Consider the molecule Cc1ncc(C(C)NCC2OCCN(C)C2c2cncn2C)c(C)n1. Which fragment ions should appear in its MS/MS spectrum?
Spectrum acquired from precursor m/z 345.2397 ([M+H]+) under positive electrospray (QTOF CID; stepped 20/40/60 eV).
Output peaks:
LARGE: m/z 182.1293 [C9H16N3O+] / 135.0924 [C8H11N2+] / 125.0716 [C6H9N2O+] / 211.1555 [C10H19N4O+] / 345.2398 [C18H29N6O+]
MEDIUM: m/z 100.0762 [C5H10NO+] / 164.1188 [C9H14N3+] / 83.0607 [C4H7N2+] / 112.0767 [C6H10NO+] / 94.0655 [C6H8N+]
SMALL: m/z 137.1083 [C8H13N2+] / 209.1403 [C10H17N4O+] / 96.0686 [C5H8N2+] / 194.1291 [C10H16N3O+]
CCS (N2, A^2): 179.3
